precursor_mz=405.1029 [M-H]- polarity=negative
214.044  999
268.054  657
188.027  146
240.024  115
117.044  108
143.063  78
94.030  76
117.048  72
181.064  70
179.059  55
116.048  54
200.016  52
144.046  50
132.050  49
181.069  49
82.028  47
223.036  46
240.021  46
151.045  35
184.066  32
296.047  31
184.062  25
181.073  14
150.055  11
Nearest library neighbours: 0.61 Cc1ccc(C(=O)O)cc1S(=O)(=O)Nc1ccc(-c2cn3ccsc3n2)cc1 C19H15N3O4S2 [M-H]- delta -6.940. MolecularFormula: C21H18N4O3S. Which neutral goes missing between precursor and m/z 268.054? C7H7NO2. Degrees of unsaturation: 15. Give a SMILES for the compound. O=C(Nc1ccc(-c2cn3ccsc3n2)cc1)C1CC(=O)N(Cc2ccco2)C1. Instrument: Bruker timsTOF Pro 2. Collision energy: 60 eV. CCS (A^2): 210.9.
